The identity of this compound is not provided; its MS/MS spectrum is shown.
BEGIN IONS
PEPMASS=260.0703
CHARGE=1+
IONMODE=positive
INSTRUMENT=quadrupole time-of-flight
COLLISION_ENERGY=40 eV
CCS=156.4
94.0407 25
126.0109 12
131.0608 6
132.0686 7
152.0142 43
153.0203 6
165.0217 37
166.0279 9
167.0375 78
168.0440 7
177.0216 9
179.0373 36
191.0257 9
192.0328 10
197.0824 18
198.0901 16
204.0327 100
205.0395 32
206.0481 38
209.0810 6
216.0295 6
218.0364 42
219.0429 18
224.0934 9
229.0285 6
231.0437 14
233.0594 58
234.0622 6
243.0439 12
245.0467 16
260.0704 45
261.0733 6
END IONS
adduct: [M+H]+
formula: C12H10ClN5
groups: aniline nitrogen; benzene ring; imidazole; aryl chloride
smiles: Cn1c(-c2nccnc2N)nc2cc(Cl)ccc21
name: 3-(5-chloro-1-methyl-1H-1,3-benzodiazol-2-yl)pyrazin-2-amine
